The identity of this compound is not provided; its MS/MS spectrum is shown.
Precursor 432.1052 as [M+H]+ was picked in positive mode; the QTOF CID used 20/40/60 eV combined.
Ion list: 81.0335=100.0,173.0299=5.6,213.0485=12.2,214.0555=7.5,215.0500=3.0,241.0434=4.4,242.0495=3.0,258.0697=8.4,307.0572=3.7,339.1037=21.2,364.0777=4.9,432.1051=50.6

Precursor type [M+H]+; M(neutral) = 432.1052 - 1.0073 = 431.0979 Da.
10 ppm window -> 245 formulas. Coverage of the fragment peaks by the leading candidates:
C20H13N7O5 +0.2 ppm, 100%
C18H15F2N7O2S +0.8 ppm, 100%
C20H21N3O4S2 +1.3 ppm, 100%
Both C20H21N3O4S2 and C20H13N7O5 annotate the same product ions, yet the formula is C20H21N3O4S2 (+1.3 ppm, RDBE 12).
The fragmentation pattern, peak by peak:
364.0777 C16H18N3O3S2+, loss of C4H4O
307.0572 C14H15N2O2S2+, loss of C6H7NO2
258.0697 C13H12N3OS+, loss of C7H10O3S
241.0434 C13H9N2OS+, loss of C7H13NO3S
213.0485 C12H9N2S+, loss of C8H13NO4S
81.0335 C5H5O+, loss of C15H17N3O3S2
So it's CCS(=O)(=O)N1CCc2cc(-c3csc(CC(=O)NCc4ccco4)n3)ccc21, which fits C20H21N3O4S2.
